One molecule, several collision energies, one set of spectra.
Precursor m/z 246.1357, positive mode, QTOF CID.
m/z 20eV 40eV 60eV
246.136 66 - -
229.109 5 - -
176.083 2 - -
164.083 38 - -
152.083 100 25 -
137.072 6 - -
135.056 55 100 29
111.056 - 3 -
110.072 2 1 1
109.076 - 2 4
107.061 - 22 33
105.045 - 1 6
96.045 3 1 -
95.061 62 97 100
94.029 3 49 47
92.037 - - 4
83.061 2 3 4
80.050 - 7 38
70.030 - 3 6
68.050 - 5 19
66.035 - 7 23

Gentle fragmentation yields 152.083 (C7H10N3O+) as the main ion, while stronger fragmentation makes 95.061 (C5H7N2+) the main ion.
ADDUCT: [M+H]+
FORMULA: C12H15N5O
NAME: 2,4-dimethyl-N-[(3-methyl-1H-pyrazol-4-yl)methyl]pyrimidine-5-carboxamide
SMILES: Cc1ncc(C(=O)NCc2c[nH]nc2C)c(C)n1
